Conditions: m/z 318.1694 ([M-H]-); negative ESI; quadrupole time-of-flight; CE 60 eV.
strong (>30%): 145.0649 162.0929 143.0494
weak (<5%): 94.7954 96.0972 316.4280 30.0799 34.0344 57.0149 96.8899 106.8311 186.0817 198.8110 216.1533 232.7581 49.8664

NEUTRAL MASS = 319.1784
PRECURSOR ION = C18H24NO4-
FRAGMENTS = 162.0929 C10H12NO-, 145.0649 C10H9O-, 143.0494 C10H7O-
FORMULA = C18H25NO4
RDBE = 7
GROUPS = carboxylic acid, amide, benzene ring
SMILES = Cc1ccccc1CCC(=O)N(CCC(=O)O)CC1CCCO1
